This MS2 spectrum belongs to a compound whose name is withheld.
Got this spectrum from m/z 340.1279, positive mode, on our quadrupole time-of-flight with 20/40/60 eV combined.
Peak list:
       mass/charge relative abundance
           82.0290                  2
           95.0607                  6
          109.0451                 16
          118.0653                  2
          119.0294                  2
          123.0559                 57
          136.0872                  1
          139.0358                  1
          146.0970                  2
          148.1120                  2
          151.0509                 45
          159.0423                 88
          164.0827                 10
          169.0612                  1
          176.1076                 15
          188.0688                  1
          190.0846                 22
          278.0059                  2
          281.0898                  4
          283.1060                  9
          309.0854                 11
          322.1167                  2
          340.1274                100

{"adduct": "[M+H]+", "formula": "C16H16F3N3O2", "groups": "amide; benzene ring; trifluoromethyl", "smiles": "c1(=O)[nH]c(C)c(C)nc1C(=O)N(C)Cc1ccc(C(F)(F)F)cc1"}
